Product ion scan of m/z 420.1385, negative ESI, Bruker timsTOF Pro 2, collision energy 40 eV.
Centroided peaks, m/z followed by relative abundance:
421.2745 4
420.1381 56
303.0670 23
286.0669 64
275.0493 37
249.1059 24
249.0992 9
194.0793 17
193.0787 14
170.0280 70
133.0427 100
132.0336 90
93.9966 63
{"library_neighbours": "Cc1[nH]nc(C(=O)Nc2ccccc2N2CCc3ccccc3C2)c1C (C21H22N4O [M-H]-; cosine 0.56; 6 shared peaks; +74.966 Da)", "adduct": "[M-H]-", "neutral_mass": "421.1460", "formula": "C23H23N3O3S", "rdbe": "14", "smiles": "CNS(=O)(=O)c1cccc(C(=O)Nc2ccccc2N2CCc3ccccc3C2)c1"}
